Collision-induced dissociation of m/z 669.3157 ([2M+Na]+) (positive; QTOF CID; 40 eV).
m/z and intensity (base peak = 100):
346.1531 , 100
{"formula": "C19H21N3O2", "fragments": "346.1531 C19H21N3NaO2+", "rdbe": "11"}
